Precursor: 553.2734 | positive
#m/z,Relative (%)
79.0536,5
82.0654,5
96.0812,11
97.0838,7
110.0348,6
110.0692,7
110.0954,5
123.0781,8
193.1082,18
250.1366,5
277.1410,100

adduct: [2M+H]+
formula: C12H16N6O2
fragments: 277.1410 C12H17N6O2+, 193.1082 C9H13N4O+, 110.0348 C4H4N3O+, 96.0812 C6H10N+, 82.0654 C5H8N+
groups: amide, pyrazole
smiles: Cn1nncc1C(=O)NC1CCCC1Oc1cn[nH]c1
name: 1-methyl-N-[(1S,2R)-2-(1H-pyrazol-4-yloxy)cyclopentyl]-1H-1,2,3-triazole-5-carboxamide
instrument: Bruker timsTOF Pro 2
collision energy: 20/40/60 eV combined
ccs: 220.3
